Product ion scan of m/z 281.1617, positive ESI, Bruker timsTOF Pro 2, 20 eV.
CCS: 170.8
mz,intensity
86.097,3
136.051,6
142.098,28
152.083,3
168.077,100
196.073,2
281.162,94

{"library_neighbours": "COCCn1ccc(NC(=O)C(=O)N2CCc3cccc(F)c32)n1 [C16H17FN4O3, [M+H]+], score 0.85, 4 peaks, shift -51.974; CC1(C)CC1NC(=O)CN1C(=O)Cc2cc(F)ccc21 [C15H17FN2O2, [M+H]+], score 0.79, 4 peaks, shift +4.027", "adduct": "[M+H]+", "formula": "C13H20N4O3", "fragments": "168.077 C7H10N3O2+; 142.098 C6H12N3O+; 136.051 C6H6N3O+", "smiles": "C(COC)n1ccc(NC(=O)C(=O)NCC2CCC2)n1"}
